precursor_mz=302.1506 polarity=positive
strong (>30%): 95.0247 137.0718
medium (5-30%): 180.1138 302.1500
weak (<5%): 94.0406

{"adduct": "[M+H]+", "neutral_mass": "301.1426", "formula": "C16H19N3O3", "fragments": "180.1138 C9H14N3O+, 137.0718 C7H9N2O+, 95.0247 C4H3N2O+", "smiles": "CC(C)n1cc(C(=O)N2CCOc3cc(O)ccc3C2)cn1", "instrument": "Bruker timsTOF Pro 2", "collision_energy": "20/40/60 eV combined", "ccs": "171.0"}
